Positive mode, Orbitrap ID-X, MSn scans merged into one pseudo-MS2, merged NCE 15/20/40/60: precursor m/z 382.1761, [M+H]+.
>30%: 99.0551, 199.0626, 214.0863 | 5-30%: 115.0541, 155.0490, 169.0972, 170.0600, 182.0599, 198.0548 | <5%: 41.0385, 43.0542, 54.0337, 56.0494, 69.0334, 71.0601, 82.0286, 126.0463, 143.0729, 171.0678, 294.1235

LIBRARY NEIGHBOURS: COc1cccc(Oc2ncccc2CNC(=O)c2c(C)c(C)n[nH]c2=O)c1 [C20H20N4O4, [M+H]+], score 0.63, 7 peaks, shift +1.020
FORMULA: C21H23N3O4
PRECURSOR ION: C21H24N3O4+
FRAGMENTS: 214.0863 C13H12NO2+; 199.0626 C12H9NO2+; 99.0551 C4H7N2O+
GROUPS: amide, methoxy, benzene ring, furan
NAME: 3-(isobutyrylhydrazono)-N-(2-methoxydibenzo[b,d]furan-3-yl)butanamide
SMILES: COc1cc2c(cc1NC(=O)CC(C)=NNC(=O)C(C)C)oc1ccccc12
